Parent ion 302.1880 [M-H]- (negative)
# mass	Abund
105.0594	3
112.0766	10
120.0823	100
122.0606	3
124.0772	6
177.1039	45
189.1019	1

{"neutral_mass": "303.1947", "candidate_formulas": "C17H25N3O2 (+2.0 ppm), C12H26ClN7 (+4.8 ppm), C12H25F4N3O (+6.3 ppm), C14H29N3O2S (-9.1 ppm); 10 CHNOPSFCl formulas within 10 ppm", "formula": "C17H25N3O2", "precursor_ion": "C17H24N3O2-", "fragments": "177.1039 C10H13N2O-, 124.0772 C7H10NO-, 122.0606 C7H8NO-, 120.0823 C8H10N-, 112.0766 C6H10NO-", "smiles": "CCc1cccc(NC(=O)CN2CCCC(C(=O)NC)C2)c1", "instrument": "Bruker timsTOF Pro 2", "collision_energy": "40 eV", "ccs": "180.8"}
